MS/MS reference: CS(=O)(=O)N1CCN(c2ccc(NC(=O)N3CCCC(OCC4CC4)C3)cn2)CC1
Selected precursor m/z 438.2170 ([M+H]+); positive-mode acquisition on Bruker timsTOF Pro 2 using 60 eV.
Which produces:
big peaks [>30%]: 136.052 | mid-size peaks [5-30%]: 135.044 148.052 160.051 162.067 174.067 189.078 283.087 | small peaks [<5%]: 84.082 119.025 121.040 146.048 147.056 203.094 204.101
Collision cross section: 208.3
